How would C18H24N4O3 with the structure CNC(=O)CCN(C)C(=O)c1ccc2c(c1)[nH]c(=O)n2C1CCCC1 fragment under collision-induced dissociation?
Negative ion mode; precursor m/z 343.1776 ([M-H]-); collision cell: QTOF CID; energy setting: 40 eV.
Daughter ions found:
W (below 5%): 216.077 273.098 202.062 270.125. M (5-30%): 275.115 343.180 133.040 230.130 189.055 132.033. S (above 30% of base peak): 190.062 258.125 201.103.
CCS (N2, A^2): 183.9
